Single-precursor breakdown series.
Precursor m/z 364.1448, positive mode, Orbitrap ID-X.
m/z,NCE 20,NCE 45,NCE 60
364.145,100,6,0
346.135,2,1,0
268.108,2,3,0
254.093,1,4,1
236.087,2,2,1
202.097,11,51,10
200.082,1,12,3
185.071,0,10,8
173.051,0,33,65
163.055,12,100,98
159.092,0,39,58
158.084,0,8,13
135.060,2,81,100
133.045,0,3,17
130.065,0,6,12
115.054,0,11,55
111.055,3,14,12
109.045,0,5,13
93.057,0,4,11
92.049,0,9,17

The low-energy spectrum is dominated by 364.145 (C21H19FN3O2+), the high-energy spectrum by 135.060 (C9H8F+).
adduct	[M+H]+
formula	C21H18FN3O2
smiles	Cc1ccnc(Oc2ccc(NC(=O)C3CC3c3ccc(F)cc3)cc2)n1
